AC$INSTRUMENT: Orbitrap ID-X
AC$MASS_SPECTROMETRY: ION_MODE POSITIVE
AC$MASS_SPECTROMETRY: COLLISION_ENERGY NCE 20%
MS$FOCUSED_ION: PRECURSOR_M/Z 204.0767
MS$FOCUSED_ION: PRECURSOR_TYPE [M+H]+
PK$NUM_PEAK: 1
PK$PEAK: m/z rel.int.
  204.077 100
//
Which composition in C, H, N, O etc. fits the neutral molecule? C10H9N3O2. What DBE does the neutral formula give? 8.
